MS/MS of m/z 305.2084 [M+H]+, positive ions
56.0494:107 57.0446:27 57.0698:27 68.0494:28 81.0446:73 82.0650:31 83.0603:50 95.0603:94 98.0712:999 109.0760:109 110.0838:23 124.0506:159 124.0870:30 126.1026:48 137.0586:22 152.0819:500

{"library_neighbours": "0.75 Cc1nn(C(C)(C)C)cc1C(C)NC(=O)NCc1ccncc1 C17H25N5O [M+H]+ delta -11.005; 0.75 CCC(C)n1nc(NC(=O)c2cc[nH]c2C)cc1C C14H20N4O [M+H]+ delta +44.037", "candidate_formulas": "C15H24N6O (-0.1 ppm), C17H27F3O (-0.9 ppm), C20H26F2 (+2.8 ppm); 7 CHNOPSFCl formulas within 5 ppm", "formula": "C15H24N6O", "fragments": "152.0819 C7H10N3O+, 124.0506 C5H6N3O+, 98.0712 C4H8N3+", "groups": "urea; pyrazole", "smiles": "CCC(C)n1nc(NC(=O)Nc2c(C)nn(C)c2C)cc1C", "instrument": "Orbitrap ID-X", "collision_energy": "NCE 60%"}
